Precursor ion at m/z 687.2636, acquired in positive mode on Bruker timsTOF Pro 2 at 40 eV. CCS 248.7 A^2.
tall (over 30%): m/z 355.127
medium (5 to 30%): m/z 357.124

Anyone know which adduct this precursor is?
[2M+Na]+
Monoisotopic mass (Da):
332.1370
What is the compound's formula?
C15H22F2N2O2S
